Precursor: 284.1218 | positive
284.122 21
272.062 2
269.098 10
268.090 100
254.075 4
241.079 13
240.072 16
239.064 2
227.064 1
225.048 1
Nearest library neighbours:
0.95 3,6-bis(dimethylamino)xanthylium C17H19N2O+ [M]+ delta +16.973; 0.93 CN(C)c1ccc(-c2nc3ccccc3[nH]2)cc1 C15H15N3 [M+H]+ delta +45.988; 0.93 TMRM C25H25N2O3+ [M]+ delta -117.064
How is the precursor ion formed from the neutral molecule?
[M]+
Anyone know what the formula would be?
C16H18N3S+
Which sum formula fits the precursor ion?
C16H18N3S+
Name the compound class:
Benzothiazines
Name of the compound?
3-N,3-N,7-N,7-N-tetramethylphenothiazin-5-ium-3,7-diamine
Annotated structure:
CN(C)c1ccc2nc3ccc(=[N+](C)C)cc-3sc2c1
Which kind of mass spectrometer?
Orbitrap ID-X
Which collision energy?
60% (normalized)
